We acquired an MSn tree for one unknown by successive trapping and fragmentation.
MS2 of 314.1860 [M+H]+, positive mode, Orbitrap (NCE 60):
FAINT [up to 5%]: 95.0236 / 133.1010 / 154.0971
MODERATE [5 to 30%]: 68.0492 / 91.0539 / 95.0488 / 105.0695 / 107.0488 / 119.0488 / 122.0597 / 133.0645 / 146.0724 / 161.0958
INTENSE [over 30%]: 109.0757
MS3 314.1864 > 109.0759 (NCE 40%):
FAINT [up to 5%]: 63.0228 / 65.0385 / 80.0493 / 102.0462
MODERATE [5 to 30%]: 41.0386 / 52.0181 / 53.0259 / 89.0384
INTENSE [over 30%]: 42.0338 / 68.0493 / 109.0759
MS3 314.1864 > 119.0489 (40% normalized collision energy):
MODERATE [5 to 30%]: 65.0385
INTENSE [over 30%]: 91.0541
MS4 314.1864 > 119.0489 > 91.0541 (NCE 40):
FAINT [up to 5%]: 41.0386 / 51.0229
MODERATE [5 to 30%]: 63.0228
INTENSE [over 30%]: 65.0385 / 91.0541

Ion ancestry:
C18H24N3O2+ -(C12H15NO2)-> C6H9N2+
C18H24N3O2+ -(C10H17N3O)-> C8H7O+ -(CO)-> C7H7+
Formula	C18H23N3O2
Smiles	N(C(=O)Cc1c(C)n[nH]c1C)C1CC(C)(C)Oc2ccccc21
